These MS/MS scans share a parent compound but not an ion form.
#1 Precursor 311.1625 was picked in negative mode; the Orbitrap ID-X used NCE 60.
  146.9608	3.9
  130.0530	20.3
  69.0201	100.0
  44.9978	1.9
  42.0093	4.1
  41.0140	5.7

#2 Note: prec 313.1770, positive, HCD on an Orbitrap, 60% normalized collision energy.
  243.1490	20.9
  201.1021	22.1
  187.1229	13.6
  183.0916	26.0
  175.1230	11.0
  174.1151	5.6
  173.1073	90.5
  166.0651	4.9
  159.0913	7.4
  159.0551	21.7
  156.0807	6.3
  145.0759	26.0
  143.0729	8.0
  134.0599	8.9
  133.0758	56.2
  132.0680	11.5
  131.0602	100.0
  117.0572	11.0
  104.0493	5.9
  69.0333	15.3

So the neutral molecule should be 312.1698 from 311.1625 as [M-H]-; 312.1697 from 313.1770 as [M+H]+.
{"formula": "C16H20N6O", "fragments": "from the [M-H]- precursor, 130.0530 C8H6N2-, 69.0201 CHN4-", "smiles": "CC(C)n1ccc2c(NC(=O)CCCn3cnnn3)cccc21"}
